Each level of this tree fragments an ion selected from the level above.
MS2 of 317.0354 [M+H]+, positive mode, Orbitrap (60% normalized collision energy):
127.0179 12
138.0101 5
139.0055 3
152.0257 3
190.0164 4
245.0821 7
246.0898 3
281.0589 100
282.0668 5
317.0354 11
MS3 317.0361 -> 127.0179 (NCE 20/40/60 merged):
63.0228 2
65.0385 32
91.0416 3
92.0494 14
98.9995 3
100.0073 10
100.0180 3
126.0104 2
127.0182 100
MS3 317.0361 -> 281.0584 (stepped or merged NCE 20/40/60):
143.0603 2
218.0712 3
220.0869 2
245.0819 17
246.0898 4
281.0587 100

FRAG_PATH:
C15H11Cl2N4+ -(C9H5ClN3)-> C6H6ClN+
C15H11Cl2N4+ -(ClH)-> C15H10ClN4+
FORMULA	C15H10Cl2N4
SMILES	Clc1cccc(Nc2nccc(-c3ccnc(Cl)c3)n2)c1
